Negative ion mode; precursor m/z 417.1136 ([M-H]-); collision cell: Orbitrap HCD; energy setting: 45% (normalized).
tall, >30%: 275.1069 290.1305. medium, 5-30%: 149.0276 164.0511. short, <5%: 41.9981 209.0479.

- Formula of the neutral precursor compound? C20H20ClFN4O3
- Tentative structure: COc1ccc(F)c2[nH]c(C(=O)NC3CCN(C(=O)c4cc(Cl)c[nH]4)CC3)cc12
